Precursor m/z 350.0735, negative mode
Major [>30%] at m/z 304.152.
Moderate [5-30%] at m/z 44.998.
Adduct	[M+Cl]-
Formula	C16H17N3O2S
Name	N-[2-(3,4-dimethoxyphenyl)ethyl]thieno[2,3-d]pyrimidin-4-amine
Smiles	COc1ccc(CCNc2ncnc3sccc23)cc1OC
Instrument	Orbitrap ID-X
Collision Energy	NCE 15%
